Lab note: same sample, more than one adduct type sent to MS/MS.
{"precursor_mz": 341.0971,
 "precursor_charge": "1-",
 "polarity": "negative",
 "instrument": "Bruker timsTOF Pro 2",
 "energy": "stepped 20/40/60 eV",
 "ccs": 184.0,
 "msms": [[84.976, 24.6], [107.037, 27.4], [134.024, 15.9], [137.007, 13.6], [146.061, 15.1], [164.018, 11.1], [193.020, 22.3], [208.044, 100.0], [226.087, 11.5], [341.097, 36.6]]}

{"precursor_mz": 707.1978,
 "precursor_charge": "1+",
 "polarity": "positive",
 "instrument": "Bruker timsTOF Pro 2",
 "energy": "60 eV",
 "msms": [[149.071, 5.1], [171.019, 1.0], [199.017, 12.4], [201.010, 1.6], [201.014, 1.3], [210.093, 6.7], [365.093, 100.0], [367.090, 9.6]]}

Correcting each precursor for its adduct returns 342.1044 from 341.0971 as [M-H]-; 342.1043 from 707.1978 as [2M+Na]+.
Formula: C18H18N2O3S
Fragments: from the [M-H]- precursor, 208.044 C10H10NO2S-, 193.020 C9H7NO2S-, 134.024 C7H4NO2-, 107.037 C6H5NO-, 84.976 C3HOS-
Smiles: S1CC(C(=O)Nc2ccc(OC)cc2)N(C(=O)c2ccccc2)C1
